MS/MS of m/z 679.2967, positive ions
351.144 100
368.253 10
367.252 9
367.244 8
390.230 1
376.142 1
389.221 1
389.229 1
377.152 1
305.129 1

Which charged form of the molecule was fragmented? [2M+Na]+
Formula: C17H20N4O3
What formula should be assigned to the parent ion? C34H40N8NaO6+
Fragment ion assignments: 351.144 C17H20N4NaO3+
Instrument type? Bruker timsTOF Pro 2
Collision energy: 40 eV
Collision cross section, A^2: 251.0
